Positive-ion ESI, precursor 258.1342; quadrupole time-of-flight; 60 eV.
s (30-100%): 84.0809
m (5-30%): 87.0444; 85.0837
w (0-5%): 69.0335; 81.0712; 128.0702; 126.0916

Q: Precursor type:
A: [M+H]+
Q: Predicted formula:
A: C12H19NO5
Q: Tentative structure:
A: O=C(O)CC1CCCCN1C(=O)C1COCCO1
